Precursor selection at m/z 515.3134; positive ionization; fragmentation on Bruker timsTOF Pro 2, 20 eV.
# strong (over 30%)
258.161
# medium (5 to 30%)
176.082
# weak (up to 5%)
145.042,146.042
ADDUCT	[2M+H]+
NEUTRAL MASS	257.1528
FORMULA	C15H19N3O
FRAGMENTS	258.161 C15H20N3O+, 176.082 C9H10N3O+
SMILES	c1cc2[nH]cnc2cc1C(=O)N(C)C(C)C1(C)CC1
